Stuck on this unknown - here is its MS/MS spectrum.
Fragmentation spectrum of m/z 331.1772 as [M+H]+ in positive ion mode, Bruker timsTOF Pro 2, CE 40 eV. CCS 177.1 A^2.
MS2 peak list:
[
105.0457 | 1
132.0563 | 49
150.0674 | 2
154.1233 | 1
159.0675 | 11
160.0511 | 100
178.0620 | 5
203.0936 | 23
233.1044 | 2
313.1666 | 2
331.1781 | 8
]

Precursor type [M+H]+; M(neutral) = 331.1772 - 1.0073 = 330.1699 Da.
Within 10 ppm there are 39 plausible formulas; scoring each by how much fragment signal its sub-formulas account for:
C17H22N4O3 +2.2 ppm, 100%
C15H27N2O4P -2.8 ppm, 100%
C16H27ClN2O3 -3.3 ppm, 100%
C13H26F3N2O2P +4.6 ppm, 100%
Candidate C17H22N4O3 preferred (+2.2 ppm, RDBE 9); candidates such as C15H27N2O4P achieve the same coverage only with more heteroatom kinds.
Diagnostic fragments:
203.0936 C10H11N4O+, loss of C7H12O2
160.0511 C8H6N3O+, loss of C9H17NO2
159.0675 C8H7N4+, loss of C9H16O3
132.0563 C7H6N3+, loss of C10H17NO3
Bond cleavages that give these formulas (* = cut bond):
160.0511 *C(=O)c1ccnc2c1ncn2C
132.0563 *c1ccnc2c1ncn2C
Structure: Cn1cnc2c(C(=O)N3CCOCC4(CCOCC4)C3)ccnc21 (C17H22N4O3).
